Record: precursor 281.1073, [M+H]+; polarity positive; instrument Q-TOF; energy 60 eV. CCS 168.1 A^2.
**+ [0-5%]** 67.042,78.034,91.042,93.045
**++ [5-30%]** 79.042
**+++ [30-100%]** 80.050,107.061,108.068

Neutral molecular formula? C12H16N4O2S. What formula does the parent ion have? C12H17N4O2S+. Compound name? N-(4-methylpyridin-3-yl)-1-(propan-2-yl)-1H-pyrazole-4-sulfonamide. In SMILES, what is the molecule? Cc1ccncc1NS(=O)(=O)c1cnn(C(C)C)c1.
